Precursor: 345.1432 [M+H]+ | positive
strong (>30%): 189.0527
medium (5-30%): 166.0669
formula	C16H19F3N2O3
precursor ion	C16H20F3N2O3+
rdbe	7
smiles	COc1ccc(CNC(=O)NC2CC3CCC2O3)c(C(F)(F)F)c1
instrument	Bruker timsTOF Pro 2
collision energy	40 eV
ccs	175.3
